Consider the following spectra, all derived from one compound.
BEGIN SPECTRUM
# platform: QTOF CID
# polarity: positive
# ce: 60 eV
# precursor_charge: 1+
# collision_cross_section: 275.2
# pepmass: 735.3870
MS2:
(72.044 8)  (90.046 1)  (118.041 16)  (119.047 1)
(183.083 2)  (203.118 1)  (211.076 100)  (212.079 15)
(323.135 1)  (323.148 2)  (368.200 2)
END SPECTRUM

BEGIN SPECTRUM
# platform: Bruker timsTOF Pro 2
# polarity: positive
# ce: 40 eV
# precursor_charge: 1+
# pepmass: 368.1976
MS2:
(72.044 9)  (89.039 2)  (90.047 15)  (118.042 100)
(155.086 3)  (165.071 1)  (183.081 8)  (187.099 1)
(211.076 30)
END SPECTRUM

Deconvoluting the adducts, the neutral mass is 367.1899 from 735.3870 as [2M+H]+; 367.1903 from 368.1976 as [M+H]+.
1. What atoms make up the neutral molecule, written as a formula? C21H25N3O3
2. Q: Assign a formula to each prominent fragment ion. from the [M+H]+ precursor, 211.076 C14H11O2+; 183.081 C13H11O+; 118.042 C6H4N3+; 90.047 C7H6+; 72.044 C3H6NO+
3. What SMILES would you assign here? CN(C)C(=O)N1CCN(C(=O)c2ccc(COc3ccccc3)cc2)CC1
